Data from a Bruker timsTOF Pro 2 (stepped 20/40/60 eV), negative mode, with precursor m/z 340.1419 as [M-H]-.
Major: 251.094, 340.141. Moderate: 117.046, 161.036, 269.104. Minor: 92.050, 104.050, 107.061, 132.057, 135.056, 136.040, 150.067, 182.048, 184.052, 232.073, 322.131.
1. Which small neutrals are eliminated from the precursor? H2O (water) to 322.131
2. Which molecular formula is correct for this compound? C17H19N5O3
3. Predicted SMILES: NC(=O)CCNC(=O)c1ccccc1NC(=O)c1cc(C2CC2)[nH]n1
